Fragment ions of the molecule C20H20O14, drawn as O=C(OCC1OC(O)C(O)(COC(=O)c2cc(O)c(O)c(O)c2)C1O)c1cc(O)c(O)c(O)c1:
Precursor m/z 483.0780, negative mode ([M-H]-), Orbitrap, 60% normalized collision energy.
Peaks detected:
above 30% of base peak:
125.024, 169.013
5-30%:
107.013
below 5%:
241.035
